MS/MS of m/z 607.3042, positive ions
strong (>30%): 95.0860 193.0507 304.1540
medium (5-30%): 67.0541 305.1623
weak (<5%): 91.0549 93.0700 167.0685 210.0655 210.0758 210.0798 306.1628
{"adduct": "[2M+H]+", "formula": "C17H21NO4", "fragments": "304.1540 C17H22NO4+; 193.0507 C10H9O4+; 95.0860 C7H11+", "smiles": "COc1cc(C(=O)NC(C2CC2)C2CC2)cc2c1OCCO2", "instrument": "Bruker timsTOF Pro 2", "collision_energy": "40 eV", "ccs": "244.1"}
